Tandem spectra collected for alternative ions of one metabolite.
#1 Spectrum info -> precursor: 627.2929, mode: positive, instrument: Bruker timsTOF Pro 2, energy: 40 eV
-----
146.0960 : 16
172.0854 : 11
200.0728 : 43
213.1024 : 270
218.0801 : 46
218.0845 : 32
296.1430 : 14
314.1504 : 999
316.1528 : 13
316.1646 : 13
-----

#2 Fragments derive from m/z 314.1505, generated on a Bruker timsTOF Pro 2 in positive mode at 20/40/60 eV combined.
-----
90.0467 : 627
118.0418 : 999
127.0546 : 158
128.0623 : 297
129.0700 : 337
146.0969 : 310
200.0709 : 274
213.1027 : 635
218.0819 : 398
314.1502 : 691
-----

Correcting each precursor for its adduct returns 313.1428 from 627.2929 as [2M+H]+, 313.1432 from 314.1505 as [M+H]+.
formula: C17H19N3O3
fragments: from the [2M+H]+ precursor, 314.1504 C17H20N3O3+; 218.0801 C12H12NO3+; 213.1024 C13H13N2O+
smiles: c1(C)cc(C)nn1Cc1ccc(C(=O)NC2(C(=O)O)CC2)cc1
